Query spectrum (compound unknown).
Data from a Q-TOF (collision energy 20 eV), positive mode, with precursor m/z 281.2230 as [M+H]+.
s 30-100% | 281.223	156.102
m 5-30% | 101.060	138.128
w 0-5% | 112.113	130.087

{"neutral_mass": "280.2151", "precursor_ion": "C16H29N2O2+", "fragments": "156.102 C8H14NO2+, 138.128 C9H16N+, 101.060 C5H9O2+", "formula": "C16H28N2O2", "rdbe": "4", "groups": "ester; methoxy; tertiary amine; piperidine", "name": "methyl 4-(1-cyclopropyl-decahydro-1,6-naphthyridin-6-yl)butanoate", "smiles": "C1CC1N1CCCC2CN(CCCC(=O)OC)CCC21"}
